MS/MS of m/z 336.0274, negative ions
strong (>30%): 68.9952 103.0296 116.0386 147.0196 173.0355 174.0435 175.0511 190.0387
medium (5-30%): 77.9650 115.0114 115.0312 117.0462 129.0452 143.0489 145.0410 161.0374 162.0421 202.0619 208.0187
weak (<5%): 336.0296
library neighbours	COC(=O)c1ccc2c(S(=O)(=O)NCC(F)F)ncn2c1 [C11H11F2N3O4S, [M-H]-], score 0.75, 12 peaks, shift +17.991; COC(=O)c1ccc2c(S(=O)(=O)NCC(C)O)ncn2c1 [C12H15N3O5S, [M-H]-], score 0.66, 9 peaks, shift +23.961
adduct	[M-H]-
candidate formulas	C11H10F3N3O4S (+0.8 ppm), C15H12ClNO6 (-1.9 ppm), C10H16N3O4PS2 (+8.0 ppm), C16H10ClF2NO3 (+8.8 ppm); 104 CHNOPSFCl formulas within 10 ppm
formula	C11H10F3N3O4S
precursor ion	C11H9F3N3O4S-
fragments	175.0511 C9H7N2O2-, 174.0435 C9H6N2O2-, 173.0355 C9H5N2O2-, 117.0462 C7H5N2-, 68.9952 CF3-
smiles	COC(=O)c1ccc2c(S(=O)(=O)NCC(F)(F)F)ncn2c1
name	methyl 1-[(2,2,2-trifluoroethyl)sulfamoyl]imidazo[1,5-a]pyridine-6-carboxylate
instrument	Bruker timsTOF Pro 2
collision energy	40 eV
ccs	171.5
